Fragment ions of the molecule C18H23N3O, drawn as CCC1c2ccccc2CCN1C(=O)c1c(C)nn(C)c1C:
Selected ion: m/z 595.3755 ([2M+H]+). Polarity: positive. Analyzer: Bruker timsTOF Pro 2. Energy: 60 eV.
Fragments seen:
major: 298.1930 137.0722. moderate: 188.1081 145.1004.
Ion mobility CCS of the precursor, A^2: 235.9
